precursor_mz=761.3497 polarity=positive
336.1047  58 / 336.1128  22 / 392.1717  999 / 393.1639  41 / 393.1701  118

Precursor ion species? [2M+Na]+. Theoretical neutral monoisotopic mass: 369.1801. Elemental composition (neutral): C19H23N5O3. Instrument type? Bruker timsTOF Pro 2. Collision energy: 40 eV. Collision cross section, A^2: 278.6.
